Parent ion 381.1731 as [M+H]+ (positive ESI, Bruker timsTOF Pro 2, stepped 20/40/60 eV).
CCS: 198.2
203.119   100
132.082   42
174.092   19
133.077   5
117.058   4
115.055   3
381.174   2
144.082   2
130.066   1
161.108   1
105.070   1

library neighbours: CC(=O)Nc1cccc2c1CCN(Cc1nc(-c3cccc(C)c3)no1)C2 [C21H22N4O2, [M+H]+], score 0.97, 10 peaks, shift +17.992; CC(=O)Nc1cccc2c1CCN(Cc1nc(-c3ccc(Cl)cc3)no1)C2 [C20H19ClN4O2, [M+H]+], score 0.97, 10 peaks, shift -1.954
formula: C21H21FN4O2
groups: amide, tertiary amine, benzene ring, aryl fluoride
smiles: N(C(C)=O)c1cccc2c1CCN(Cc1nc(-c3ccc(F)c(C)c3)no1)C2
